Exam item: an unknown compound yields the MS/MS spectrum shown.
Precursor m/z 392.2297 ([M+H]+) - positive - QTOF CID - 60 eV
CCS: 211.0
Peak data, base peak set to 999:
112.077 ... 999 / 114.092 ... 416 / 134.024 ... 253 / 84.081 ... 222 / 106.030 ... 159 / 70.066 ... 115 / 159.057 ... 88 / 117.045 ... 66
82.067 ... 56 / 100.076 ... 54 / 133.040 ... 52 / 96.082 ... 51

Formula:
C19H29N5O4
Elucidated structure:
CN1CCOC(CNC(=O)c2cncc(C(=O)NCC3CN(C)CCO3)c2)C1
